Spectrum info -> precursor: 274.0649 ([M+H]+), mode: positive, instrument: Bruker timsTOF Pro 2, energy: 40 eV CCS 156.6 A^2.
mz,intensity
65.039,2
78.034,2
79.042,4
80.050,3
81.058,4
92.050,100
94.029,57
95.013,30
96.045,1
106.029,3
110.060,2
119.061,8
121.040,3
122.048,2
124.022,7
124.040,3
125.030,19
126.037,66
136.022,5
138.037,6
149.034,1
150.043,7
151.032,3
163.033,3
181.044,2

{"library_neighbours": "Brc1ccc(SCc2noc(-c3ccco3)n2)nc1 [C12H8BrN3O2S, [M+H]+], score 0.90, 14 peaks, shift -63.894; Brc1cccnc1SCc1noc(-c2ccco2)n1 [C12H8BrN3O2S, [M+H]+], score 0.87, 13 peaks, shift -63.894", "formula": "C13H11N3O2S", "rdbe": "10", "name": "2-({[5-(furan-2-yl)-1,2,4-oxadiazol-3-yl]methyl}sulfanyl)-3-methylpyridine", "smiles": "Cc1cccnc1SCc1noc(-c2ccco2)n1"}
